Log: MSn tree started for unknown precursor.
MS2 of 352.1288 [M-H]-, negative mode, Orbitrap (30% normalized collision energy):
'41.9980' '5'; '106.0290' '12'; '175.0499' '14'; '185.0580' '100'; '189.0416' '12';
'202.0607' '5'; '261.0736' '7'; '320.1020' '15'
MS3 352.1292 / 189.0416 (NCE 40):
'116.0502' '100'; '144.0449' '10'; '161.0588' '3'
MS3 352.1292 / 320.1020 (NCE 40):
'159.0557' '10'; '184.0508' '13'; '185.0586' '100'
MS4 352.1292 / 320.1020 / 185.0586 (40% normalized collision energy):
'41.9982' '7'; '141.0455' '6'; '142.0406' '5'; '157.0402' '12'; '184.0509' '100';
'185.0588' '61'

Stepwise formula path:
C19H18N3O4-, minus CH4O gives C18H14N3O3-, minus C8H7O2 gives C10H7N3O-
formula: C19H19N3O4
smiles: COC(=O)C(Cc1ccccc1)NC(=O)c1cc(C)nc2onc(C)c12
